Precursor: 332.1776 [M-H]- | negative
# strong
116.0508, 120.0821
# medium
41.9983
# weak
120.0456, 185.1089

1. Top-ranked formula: C21H23N3O
2. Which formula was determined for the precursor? C21H22N3O-
3. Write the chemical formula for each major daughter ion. 120.0821 C8H10N-, 120.0456 C7H6NO-, 116.0508 C8H6N-, 41.9983 CNO-
4. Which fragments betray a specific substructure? 41.9983 = cyanate
5. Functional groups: nitrile, urea, benzene ring, pyrrolidine
6. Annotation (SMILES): CCc1ccc(NC(=O)N2CCCC2C(C#N)c2ccccc2)cc1
7. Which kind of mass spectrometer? Orbitrap ID-X
8. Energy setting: 60% (normalized)
